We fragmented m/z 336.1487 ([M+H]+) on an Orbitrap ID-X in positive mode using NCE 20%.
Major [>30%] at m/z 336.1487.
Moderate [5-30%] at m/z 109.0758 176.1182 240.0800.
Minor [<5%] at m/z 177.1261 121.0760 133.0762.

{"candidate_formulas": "C15H21N5O2S (-0.5 ppm), C13H15F2N9 (-1.3 ppm), C10H21F4N5OS (+3.4 ppm); 23 CHNOPSFCl formulas within 5 ppm", "formula": "C15H21N5O2S", "smiles": "Cc1ccnc(N2CCN(S(=O)(=O)c3c(C)cnn3C)CC2)c1"}
